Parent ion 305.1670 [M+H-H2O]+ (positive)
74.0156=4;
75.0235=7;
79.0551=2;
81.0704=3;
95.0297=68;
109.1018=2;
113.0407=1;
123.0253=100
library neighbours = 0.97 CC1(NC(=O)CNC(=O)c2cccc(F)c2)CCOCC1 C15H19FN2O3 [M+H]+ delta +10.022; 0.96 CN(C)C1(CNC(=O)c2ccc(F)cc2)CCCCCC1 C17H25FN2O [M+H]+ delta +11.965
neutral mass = 322.1693
formula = C17H23FN2O3
smiles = C1CCCCC(O)(CNC(=O)CNC(=O)c2ccc(F)cc2)C1
instrument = Bruker timsTOF Pro 2
collision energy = 60 eV
ccs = 179.9
